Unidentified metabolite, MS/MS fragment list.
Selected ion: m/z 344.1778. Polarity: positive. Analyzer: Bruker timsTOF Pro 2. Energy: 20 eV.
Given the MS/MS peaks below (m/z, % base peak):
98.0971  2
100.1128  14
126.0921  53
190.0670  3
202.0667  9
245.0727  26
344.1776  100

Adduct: [M+H]+
Formula: C19H22FN3O2
Groups: urea; benzene ring; pyridine; piperidine; aryl fluoride
Name: N-{[2-(3-fluorophenoxy)pyridin-3-yl]methyl}-2-methylpiperidine-1-carboxamide
Smiles: CC1CCCCN1C(=O)NCc1cccnc1Oc1cccc(F)c1
